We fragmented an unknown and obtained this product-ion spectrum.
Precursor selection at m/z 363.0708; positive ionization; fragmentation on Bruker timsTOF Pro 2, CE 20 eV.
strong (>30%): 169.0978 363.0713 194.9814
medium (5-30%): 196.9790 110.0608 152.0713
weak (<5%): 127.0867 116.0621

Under [M+H]+, neutral M equals 363.0708 - 1.0073 = 362.0635 Da.
Allowing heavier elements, C17H19BrN2O2 fits at +1.5 ppm (RDBE 9).
Working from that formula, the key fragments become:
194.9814 C9H8Br+, loss of C8H12N2O2
169.0978 C8H13N2O2+, loss of C9H7Br
152.0713 C8H10NO2+, loss of C9H10BrN
110.0608 C6H8NO+, loss of C11H12BrNO
Rough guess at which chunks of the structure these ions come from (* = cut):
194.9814 *C1CCc2c(Br)cccc21
169.0978 *NC(=O)CCc1c(C)noc1C
152.0713 *C(=O)CCc1c(C)noc1C
110.0608 *Cc1c(C)noc1C
Solution: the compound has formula C17H19BrN2O2 and SMILES Cc1noc(C)c1CCC(=O)NC1CCc2c(Br)cccc21.
